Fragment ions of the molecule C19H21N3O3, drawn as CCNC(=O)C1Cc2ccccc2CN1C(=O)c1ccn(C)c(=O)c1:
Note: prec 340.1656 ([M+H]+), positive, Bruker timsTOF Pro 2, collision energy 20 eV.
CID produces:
above 30% of base peak | 267.112
5-30% | 132.080,136.040,295.107
CCS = 244.1
